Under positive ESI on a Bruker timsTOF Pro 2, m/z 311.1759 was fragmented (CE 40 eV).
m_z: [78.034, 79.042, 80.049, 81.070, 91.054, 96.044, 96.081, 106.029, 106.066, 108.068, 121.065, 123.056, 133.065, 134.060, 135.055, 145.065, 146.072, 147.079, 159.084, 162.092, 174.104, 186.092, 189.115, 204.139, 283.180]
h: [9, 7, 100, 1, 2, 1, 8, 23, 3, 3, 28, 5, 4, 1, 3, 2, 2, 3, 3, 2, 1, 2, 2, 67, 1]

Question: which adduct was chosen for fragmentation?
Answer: [M+H]+
Question: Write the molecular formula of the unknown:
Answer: C19H22N2O2
Question: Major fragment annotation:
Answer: 204.139 C13H18NO+, 121.065 C8H9O+, 80.049 C5H6N+
Question: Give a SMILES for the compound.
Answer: COc1ccc(C2CCCCCN2C(=O)c2ccncc2)cc1
Question: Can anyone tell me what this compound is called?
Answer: 2-(4-methoxyphenyl)-1-(pyridine-4-carbonyl)azepane
